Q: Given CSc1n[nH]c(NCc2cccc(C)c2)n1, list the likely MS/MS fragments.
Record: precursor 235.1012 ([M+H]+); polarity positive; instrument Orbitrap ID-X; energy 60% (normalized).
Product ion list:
```
77.0385:2 [C6H5+]
79.0541:26 [C6H7+]
95.0491:12
103.0542:14 [C8H7+]
105.0699:100 [C8H9+]
```
